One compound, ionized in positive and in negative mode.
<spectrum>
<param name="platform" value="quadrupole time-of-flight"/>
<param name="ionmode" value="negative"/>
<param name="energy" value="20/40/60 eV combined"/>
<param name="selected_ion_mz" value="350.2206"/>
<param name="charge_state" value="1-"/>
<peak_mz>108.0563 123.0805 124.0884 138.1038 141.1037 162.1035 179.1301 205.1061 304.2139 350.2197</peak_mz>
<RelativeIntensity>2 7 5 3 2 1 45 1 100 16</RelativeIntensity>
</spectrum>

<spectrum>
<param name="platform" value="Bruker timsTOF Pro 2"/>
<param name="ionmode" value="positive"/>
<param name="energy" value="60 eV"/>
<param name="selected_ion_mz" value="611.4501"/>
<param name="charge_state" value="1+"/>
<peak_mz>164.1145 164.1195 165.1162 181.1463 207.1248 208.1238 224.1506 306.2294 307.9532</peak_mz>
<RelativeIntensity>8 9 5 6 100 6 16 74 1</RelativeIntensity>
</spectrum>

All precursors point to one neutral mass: 305.2224 from 350.2206 as [M+HCOO]-, 305.2214 from 611.4501 as [2M+H]+.
{"formula": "C16H27N5O", "fragments": "from the [M+HCOO]- precursor, 304.2139 C16H26N5O-; 179.1301 C9H15N4-; 138.1038 C7H12N3-; 124.0884 C6H10N3-", "smiles": "CC(C)c1nnc2n1CC(NC(=O)NC1CCCCC1)CC2"}
